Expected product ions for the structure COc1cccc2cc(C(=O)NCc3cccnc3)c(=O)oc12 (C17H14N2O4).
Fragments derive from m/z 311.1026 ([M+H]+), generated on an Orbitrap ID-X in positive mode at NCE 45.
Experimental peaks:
+++, above 30% of base peak: m/z 92.049 [C6H6N+]
++, 5-30%: m/z 65.038, 203.034 [C11H7O4+]
+, below 5%: m/z 110.059, 175.038 [C10H7O3+]
